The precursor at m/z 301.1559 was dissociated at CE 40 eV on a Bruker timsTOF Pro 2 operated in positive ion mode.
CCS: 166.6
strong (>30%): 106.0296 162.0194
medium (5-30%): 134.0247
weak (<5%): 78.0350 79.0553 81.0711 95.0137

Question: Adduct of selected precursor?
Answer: [M+H]+
Question: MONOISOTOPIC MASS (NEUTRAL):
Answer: 300.1474
Question: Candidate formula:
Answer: C17H20N2O3
Question: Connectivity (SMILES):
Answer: CC1CCN(C(=O)c2ncoc2-c2ccco2)CC12CCC2
